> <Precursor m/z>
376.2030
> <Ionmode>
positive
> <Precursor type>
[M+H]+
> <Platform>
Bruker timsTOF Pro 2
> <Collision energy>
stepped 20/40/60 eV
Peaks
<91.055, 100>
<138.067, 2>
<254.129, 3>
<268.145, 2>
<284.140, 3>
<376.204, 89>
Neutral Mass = 375.1947
Candidate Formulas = C12H28ClF2N7O2 (-1.0 ppm), C16H30F4NO2P (+1.9 ppm), C23H25N3O2 (+2.8 ppm), C20H29N3O2S (-6.2 ppm), C20H26F5N (-7.5 ppm); 59 CHNOPSFCl formulas within 10 ppm
Formula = C23H25N3O2
Diagnostic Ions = 91.055 = benzyl/tropylium
Smiles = OCC1CN(c2nccc(OCc3ccccc3)n2)CCC1c1ccccc1
